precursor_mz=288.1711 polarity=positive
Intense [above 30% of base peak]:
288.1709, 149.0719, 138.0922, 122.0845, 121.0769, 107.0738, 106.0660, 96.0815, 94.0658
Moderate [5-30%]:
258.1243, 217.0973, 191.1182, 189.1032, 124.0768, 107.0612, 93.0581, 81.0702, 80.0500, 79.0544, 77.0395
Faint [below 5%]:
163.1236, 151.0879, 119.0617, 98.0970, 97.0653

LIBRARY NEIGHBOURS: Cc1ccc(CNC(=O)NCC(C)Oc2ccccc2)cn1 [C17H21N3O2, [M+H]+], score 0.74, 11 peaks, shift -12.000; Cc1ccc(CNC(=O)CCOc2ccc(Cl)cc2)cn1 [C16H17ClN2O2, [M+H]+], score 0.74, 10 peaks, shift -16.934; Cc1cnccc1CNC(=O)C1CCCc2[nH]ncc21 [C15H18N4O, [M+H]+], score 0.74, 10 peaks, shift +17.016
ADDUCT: [M+H]+
FORMULA: C16H21N3O2
SMILES: Cc1cnccc1CNC(=O)C(C)(C)c1c(C)noc1C
INSTRUMENT: Bruker timsTOF Pro 2
COLLISION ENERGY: 40 eV
CCS: 170.6
